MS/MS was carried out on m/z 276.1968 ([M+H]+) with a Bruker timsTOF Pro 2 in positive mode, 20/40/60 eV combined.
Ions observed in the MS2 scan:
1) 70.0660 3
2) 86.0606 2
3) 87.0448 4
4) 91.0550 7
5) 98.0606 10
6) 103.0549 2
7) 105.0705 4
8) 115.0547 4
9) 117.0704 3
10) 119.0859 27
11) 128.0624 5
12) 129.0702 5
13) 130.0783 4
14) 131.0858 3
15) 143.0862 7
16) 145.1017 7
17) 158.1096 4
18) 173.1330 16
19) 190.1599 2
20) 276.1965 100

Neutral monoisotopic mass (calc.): 275.1885
The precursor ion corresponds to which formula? C17H26NO2+
For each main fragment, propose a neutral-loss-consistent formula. 173.1330 C13H17+; 119.0859 C9H11+; 98.0606 C5H8NO+
What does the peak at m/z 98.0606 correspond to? C5H8NO+
Which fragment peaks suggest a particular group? 91.0550 = benzyl/tropylium
Formula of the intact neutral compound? C17H25NO2
Contained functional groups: carboxylic acid, tertiary amine, benzene ring, piperidine
Canonical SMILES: Cc1cccc(C2CCCCN2CCCC(=O)O)c1C
